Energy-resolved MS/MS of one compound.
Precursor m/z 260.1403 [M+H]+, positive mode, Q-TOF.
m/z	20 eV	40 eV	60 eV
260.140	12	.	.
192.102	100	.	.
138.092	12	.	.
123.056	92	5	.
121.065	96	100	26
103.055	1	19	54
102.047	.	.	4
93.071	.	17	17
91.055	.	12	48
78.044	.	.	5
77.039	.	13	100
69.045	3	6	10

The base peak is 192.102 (C11H14NO2+) when the collision energy is low and 77.039 (C6H5+) when it is high.
{"fragments": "192.102 C11H14NO2+; 138.092 C8H12NO+; 123.056 C6H7N2O+; 121.065 C8H9O+; 103.055 C8H7+; 93.071 C7H9+; 91.055 C7H7+; 77.039 C6H5+", "formula": "C14H17N3O2", "smiles": "O=C(CCn1cccn1)NCCc1ccc(O)cc1"}
